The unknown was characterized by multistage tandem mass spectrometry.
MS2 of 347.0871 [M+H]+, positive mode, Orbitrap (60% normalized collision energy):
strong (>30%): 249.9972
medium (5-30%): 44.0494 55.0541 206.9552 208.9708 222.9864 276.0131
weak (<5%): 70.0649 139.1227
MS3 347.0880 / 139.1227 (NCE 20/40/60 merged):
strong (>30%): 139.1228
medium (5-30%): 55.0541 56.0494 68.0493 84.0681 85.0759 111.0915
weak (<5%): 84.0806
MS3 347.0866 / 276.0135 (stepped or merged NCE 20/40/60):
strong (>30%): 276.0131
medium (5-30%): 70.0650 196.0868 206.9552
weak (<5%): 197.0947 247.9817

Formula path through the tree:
C16H20BrN4+, minus C8H5BrN2 gives C8H15N2+
C16H20BrN4+, minus C4H9N gives C12H11BrN3+
1. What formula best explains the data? C16H19BrN4
2. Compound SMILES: Brc1ccc2ncnc(N3CCN(C4CCC4)CC3)c2c1
3. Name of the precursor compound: 6-bromo-4-(4-cyclobutylpiperazin-1-yl)quinazoline
